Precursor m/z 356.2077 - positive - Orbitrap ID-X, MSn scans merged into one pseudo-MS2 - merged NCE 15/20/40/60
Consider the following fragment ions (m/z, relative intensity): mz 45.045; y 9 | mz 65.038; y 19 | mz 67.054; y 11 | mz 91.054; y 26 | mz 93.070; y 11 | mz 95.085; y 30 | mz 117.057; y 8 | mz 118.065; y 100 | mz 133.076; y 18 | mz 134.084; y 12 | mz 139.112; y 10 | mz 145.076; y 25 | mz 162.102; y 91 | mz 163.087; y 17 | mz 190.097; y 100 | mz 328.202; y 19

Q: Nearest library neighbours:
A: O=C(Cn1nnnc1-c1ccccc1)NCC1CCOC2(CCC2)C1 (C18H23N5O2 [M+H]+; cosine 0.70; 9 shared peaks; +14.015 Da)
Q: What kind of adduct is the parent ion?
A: [M+H]+
Q: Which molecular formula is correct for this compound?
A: C19H25N5O2
Q: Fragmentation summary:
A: 118.065 C8H8N+; 95.085 C7H11+; 91.054 C7H7+; 67.054 C5H7+; 65.038 C5H5+
Q: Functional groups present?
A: amide, benzene ring
Q: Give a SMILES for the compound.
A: n1(CC(=O)NC2CCCC23CCOCC3)nnc(-c2ccc(C)cc2)n1
